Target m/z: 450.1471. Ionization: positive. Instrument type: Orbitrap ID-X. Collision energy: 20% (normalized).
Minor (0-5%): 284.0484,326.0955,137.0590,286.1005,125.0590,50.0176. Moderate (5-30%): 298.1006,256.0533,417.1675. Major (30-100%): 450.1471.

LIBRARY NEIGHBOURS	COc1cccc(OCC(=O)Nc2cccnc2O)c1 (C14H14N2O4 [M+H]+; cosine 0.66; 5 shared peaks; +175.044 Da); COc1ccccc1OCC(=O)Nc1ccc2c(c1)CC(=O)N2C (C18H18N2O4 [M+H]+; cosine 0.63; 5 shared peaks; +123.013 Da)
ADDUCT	[M+H]+
CANDIDATE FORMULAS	C24H23N3O4S (-2.5 ppm), C19H26F2NO7P (-3.7 ppm), C12H29ClN7O5PS (+4.7 ppm); 122 CHNOPSFCl formulas within 5 ppm
FORMULA	C24H23N3O4S
FRAGMENTS	417.1675 C24H23N3O4+, 326.0955 C17H16N3O2S+, 298.1006 C16H16N3OS+, 284.0484 C14H10N3O2S+, 256.0533 C13H10N3OS+
SMILES	COc1ccccc1OCC(=O)Nc1ccc2c(c1)Sc1ncccc1C(=O)N2C(C)C
